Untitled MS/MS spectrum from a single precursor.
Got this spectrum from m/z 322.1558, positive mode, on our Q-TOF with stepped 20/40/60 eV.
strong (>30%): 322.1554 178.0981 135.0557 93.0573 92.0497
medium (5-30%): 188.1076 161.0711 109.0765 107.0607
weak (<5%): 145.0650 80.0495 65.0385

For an [M+H]+ ion, the uncharged species has mass 322.1558 - 1.0073 = 321.1485 Da.
formula_candidates=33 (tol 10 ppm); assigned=C19H19N3O2; error=+2.5 ppm; rdbe=12
Assign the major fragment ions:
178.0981 C9H12N3O+, loss of C10H8O
135.0557 C7H7N2O+, loss of C12H13NO
107.0607 C6H7N2+, loss of C13H13NO2
93.0573 C6H7N+, loss of C13H13N2O2
92.0497 C6H6N+, loss of C13H14N2O2
Bond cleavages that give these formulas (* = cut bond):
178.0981 *CCNC(=O)NCc1cccnc1
135.0557 *C(=O)NCc1cccnc1
107.0607 *NCc1cccnc1
93.0573 *Cc1cccnc1
Result: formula C19H19N3O2, SMILES c1cc(OCCNC(=O)NCc2cccnc2)cc2ccccc12
